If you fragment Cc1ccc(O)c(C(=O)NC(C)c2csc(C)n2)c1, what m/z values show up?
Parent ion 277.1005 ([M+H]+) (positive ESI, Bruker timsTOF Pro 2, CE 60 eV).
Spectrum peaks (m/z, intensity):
ms2 = [(77.0388, 77, "C6H5+"), (79.0545, 19, "C6H7+"), (85.0111, 100), (107.0496, 39, "C7H7O+"), (126.0377, 83, "C6H8NS+"), (135.0442, 29, "C8H7O2+")]
